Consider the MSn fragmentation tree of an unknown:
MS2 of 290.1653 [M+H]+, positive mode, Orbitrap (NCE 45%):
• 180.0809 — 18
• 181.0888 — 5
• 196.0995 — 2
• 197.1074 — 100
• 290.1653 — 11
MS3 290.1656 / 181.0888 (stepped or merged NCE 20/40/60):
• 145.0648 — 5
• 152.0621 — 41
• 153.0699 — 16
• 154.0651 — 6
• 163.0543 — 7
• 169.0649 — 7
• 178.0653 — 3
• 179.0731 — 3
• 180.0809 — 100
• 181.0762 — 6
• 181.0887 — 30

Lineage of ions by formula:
C19H20N3+, minus C6H9N2 gives C13H11N+
FORMULA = C19H19N3
CLASS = Benzenoids > Triphenyl compounds
SMILES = Nc1ccc(C(c2ccc(N)cc2)c2ccc(N)cc2)cc1
